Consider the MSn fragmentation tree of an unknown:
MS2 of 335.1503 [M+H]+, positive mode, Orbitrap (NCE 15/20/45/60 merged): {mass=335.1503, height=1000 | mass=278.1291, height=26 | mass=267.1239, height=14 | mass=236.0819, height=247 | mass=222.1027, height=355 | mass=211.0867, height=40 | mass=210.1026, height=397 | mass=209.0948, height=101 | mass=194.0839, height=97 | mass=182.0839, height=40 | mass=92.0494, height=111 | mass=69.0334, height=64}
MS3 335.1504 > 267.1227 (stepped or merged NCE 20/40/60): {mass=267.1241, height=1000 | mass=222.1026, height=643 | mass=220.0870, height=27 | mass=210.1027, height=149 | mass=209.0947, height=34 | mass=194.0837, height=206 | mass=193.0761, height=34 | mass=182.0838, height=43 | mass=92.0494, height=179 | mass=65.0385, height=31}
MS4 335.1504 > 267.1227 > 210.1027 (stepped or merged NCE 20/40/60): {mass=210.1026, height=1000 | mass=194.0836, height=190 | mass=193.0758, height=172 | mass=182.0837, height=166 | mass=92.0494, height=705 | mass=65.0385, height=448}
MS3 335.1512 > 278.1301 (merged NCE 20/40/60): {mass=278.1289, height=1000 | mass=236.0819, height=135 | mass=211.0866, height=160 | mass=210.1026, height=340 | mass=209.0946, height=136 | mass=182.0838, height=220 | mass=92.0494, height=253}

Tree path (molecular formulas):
C19H19N4O2+ -(C4H4O)-> C15H15N4O+ -(C2H3NO)-> C13H12N3+
formula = C19H18N4O2
smiles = c1cc(NC(=O)CNC(=O)C2CC2)ccc1-n1cnc2ccccc21
